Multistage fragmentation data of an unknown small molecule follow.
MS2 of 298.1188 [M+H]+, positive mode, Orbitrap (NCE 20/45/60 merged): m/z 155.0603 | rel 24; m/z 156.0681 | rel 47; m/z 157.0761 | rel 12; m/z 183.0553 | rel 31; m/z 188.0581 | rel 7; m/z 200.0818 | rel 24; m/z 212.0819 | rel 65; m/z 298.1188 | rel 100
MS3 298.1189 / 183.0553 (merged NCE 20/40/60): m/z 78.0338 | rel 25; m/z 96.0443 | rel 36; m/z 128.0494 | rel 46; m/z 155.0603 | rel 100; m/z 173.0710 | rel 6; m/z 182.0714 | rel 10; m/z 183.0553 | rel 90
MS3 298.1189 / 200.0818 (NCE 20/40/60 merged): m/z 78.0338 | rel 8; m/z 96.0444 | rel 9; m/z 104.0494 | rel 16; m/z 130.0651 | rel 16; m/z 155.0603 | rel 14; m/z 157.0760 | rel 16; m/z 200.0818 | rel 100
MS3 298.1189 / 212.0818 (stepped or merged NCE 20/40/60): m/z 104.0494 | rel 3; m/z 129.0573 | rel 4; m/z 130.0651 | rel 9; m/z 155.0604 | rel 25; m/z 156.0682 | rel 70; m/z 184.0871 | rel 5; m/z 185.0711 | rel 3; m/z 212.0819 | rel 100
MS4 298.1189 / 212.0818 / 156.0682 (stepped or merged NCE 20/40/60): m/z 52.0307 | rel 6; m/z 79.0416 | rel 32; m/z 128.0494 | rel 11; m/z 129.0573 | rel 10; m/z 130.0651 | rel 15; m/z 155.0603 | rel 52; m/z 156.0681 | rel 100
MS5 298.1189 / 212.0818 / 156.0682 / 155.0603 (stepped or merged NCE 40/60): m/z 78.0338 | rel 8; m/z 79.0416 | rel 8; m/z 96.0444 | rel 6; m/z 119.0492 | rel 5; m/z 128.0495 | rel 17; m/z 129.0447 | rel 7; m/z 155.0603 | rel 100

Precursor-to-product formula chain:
C16H16N3O3+, minus C5H9NO2 gives C11H7N2O+
C16H16N3O3+, minus C5H6O2 gives C11H10N3O+
C16H16N3O3+, minus C4H6O2 gives C12H10N3O+, minus C2H2NO gives C10H8N2+, minus H gives C10H7N2+
Formula	C16H15N3O3
Smiles	O=C(NCC1(C(=O)O)CC1)c1ccc(-c2ccccn2)nc1
